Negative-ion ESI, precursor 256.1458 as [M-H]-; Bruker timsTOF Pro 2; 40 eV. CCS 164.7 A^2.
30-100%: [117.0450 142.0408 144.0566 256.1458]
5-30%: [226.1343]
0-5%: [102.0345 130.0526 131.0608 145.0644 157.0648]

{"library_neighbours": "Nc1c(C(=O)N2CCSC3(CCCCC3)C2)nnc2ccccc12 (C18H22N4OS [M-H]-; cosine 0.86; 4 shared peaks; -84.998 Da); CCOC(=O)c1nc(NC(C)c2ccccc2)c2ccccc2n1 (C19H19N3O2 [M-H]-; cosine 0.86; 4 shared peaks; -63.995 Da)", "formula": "C15H19N3O", "neutral_losses": "CH2O (formaldehyde) to 226.1343", "smiles": "c12ccccc1ncnc2NCCCC1CCOC1"}
